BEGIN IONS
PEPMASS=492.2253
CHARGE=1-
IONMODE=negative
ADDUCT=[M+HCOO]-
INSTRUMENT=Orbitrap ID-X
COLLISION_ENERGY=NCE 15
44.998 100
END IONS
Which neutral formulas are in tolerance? C25H29N5O3 (+0.1 ppm), C19H36F3NO5S (+1.0 ppm), C20H30ClN9O (+2.0 ppm); 58 CHNOPSFCl formulas within 5 ppm
What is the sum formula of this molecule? C25H29N5O3
Identify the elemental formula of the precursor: C26H30N5O5-
What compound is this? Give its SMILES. CCC(=O)N1CCc2cc(N3CC(C(=O)N4CCN(c5ccccn5)CC4)CC3=O)ccc21
Which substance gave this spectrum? 1-(1-PROPANOYL-2,3-DIHYDRO-1H-INDOL-5-YL)-4-[4-(PYRIDIN-2-YL)PIPERAZINE-1-CARBONYL]PYRROLIDIN-2-ONE
